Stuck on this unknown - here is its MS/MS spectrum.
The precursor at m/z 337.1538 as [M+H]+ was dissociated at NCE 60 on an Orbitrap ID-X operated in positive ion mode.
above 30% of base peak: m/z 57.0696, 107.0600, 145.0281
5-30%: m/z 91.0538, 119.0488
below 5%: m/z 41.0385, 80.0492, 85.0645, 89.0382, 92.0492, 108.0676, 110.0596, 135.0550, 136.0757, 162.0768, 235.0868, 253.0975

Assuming [M+H]+, subtracting the adduct gives 337.1538 - 1.0073 = 336.1465 Da for the neutral.
The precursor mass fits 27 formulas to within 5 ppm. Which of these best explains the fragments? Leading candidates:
C15H21ClN6O 0.0 ppm, 98%
C14H21N6O2P +0.5 ppm, 100%
C13H17FN8O2 +2.0 ppm, 100%
C20H20N2O3 -2.6 ppm, 100%
Tie-break: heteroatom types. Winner C20H20N2O3 (-2.6 ppm, RDBE 12); runner-up C14H21N6O2P needs more element kinds.
Product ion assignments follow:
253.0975 C15H13N2O2+, loss of C5H8O
145.0281 C9H5O2+, loss of C11H16N2O
119.0488 C8H7O+, loss of C12H14N2O2
107.0600 C6H7N2+, loss of C14H14O3
91.0538 C7H7+, loss of C13H14N2O3
89.0382 C7H5+, loss of C13H16N2O3
57.0696 C4H9+, loss of C16H12N2O3; butyl cation
Explained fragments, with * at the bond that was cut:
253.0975 *Nc1ccc(NC(=O)c2cc3ccccc3o2)cc1
145.0281 *C(=O)c1cc2ccccc2o1
119.0488 *c1cc2ccccc2o1
107.0600 *Nc1ccc(N*)cc1
On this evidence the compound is N-{4-[(3-methylbutanoyl)amino]phenyl}-1-benzofuran-2-carboxamide (C20H20N2O3), SMILES CC(C)CC(=O)Nc1ccc(NC(=O)c2cc3ccccc3o2)cc1.
